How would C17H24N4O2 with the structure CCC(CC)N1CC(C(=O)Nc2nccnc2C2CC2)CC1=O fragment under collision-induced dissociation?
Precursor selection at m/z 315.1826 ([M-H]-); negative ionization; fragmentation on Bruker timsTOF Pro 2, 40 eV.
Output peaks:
dominant (above 30% of base peak) at m/z 118.041 [C6H4N3-] 132.057 [C7H6N3-] 134.073 [C7H8N3-].
minor (below 5%) at m/z 142.041 [C8H4N3-] 144.055 [C8H6N3-].
Ion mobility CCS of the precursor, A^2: 182.2
